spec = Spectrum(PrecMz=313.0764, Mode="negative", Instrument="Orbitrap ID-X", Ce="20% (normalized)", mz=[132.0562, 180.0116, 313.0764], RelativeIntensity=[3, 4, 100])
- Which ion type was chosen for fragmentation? [M-H]-
- Which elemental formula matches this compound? C15H14N4O2S
- Which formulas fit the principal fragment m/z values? 180.0116 C8H6NO2S-
- Degree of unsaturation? 11
- Structure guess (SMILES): n1ncn2cccc(NS(=O)(=O)c3ccc4c(c3)CCC4)c12
- Record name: N-{[1,2,4]TRIAZOLO[4,3-A]PYRIDIN-8-YL}-2,3-DIHYDRO-1H-INDENE-5-SULFONAMIDE
